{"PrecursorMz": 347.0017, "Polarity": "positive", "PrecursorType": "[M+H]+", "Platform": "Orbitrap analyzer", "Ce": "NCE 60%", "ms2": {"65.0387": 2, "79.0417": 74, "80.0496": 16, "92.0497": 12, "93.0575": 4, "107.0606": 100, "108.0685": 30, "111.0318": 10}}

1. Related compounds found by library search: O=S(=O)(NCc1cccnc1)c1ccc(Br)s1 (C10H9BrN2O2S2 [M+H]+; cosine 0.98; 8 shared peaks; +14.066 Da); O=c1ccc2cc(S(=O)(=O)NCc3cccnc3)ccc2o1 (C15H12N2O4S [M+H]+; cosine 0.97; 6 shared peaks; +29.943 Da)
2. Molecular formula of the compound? C13H12Cl2N2O3S
3. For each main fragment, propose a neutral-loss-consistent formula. 108.0685 C6H8N2+, 107.0606 C6H7N2+, 92.0497 C6H6N+, 80.0496 C5H6N+, 79.0417 C5H5N+
4. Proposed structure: S(=O)(=O)(NCc1cccnc1)c1ccc(Cl)c(Cl)c1OC
